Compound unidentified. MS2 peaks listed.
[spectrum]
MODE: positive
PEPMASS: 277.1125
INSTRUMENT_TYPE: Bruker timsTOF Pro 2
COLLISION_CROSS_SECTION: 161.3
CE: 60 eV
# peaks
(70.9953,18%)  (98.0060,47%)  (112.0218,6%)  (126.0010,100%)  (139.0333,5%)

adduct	[M+H]+
formula	C13H16N4OS
smiles	Cc1ncsc1C(=O)N1CCCC1Cn1cccn1
